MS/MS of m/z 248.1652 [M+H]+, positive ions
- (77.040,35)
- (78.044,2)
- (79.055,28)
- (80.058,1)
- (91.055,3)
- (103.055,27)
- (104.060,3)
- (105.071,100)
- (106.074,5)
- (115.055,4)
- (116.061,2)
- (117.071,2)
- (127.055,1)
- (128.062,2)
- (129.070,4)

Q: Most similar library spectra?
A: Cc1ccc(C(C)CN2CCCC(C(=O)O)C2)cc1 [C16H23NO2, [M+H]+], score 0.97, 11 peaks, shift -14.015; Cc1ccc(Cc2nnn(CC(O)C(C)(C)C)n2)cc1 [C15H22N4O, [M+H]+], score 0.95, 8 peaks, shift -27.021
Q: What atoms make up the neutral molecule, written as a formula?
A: C15H21NO2
Q: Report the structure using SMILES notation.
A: Cc1ccc(C2CCCC2N(C)CC(=O)O)cc1
Q: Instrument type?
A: Bruker timsTOF Pro 2
Q: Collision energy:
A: 60 eV
Q: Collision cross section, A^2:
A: 155.3
